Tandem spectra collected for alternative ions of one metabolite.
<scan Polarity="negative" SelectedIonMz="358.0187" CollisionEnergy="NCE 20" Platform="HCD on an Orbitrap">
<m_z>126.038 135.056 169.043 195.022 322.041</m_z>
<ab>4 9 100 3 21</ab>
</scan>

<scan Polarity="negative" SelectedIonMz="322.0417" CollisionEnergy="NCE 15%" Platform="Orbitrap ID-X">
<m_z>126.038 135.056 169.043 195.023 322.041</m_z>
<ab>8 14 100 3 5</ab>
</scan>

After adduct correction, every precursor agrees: 323.0493 from 358.0187 as [M+Cl]-; 323.0490 from 322.0417 as [M-H]-.
formula: C14H14ClN3O2S
fragments: from the [M+Cl]- precursor, 322.041 C14H13ClN3O2S-
smiles: Cc1sc(NC(=O)Nc2ccc(Cl)cc2)c(C(N)=O)c1C
